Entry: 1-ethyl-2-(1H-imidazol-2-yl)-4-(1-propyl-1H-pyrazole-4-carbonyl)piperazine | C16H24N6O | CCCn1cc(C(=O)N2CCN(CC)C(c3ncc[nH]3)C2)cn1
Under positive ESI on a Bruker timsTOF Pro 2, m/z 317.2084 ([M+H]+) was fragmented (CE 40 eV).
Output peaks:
249.1717 (Intensität 9) C13H21N4O+
154.1229 (Intensität 2)
137.0713 (Intensität 100) C7H9N2O+
112.0998 (Intensität 9) C6H12N2+
111.0920 (Intensität 7) C6H11N2+
95.0241 (Intensität 24) C4H3N2O+
